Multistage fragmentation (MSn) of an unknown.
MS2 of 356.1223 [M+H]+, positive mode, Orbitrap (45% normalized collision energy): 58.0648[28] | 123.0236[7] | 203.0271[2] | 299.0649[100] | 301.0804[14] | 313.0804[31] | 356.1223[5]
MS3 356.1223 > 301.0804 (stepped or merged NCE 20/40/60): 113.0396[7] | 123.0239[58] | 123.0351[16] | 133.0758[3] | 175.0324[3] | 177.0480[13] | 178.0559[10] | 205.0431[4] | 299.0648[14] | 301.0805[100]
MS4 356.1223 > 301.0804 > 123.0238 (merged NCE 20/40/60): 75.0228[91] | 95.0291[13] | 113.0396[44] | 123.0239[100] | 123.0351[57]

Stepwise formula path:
C19H19FN3OS+ -(C3H5N)-> C16H14FN2OS+ -(C9H10N2S)-> C7H4FO+
Formula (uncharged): C19H18FN3OS
Title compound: (3-amino-6-ethyl-5,6,7,8-tetrahydrothieno[2,3-b][1,6]naphthyridin-2-yl)(4-fluorophenyl)methanone
Proposed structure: c1cc(C(=O)c2sc3nc4c(cc3c2N)CN(CC)CC4)ccc1F
